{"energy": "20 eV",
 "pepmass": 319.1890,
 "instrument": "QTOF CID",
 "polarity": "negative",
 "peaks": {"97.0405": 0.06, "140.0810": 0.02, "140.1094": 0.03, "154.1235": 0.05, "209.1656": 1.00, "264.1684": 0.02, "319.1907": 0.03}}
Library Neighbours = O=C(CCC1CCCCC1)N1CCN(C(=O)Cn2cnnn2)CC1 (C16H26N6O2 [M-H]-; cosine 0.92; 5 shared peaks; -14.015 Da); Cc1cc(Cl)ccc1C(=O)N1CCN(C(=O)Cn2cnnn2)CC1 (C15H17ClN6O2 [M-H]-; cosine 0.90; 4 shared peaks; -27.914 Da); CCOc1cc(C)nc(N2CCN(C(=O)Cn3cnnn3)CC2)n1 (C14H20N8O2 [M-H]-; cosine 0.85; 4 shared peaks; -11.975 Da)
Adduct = [M-H]-
Neutral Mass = 320.1961
Formula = C15H24N6O2
Fragments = 209.1656 C12H21N2O-; 154.1235 C9H16NO-; 140.1094 C8H14NO-
Smiles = O=C(CC1CCCCC1)N1CCN(C(=O)Cn2cnnn2)CC1
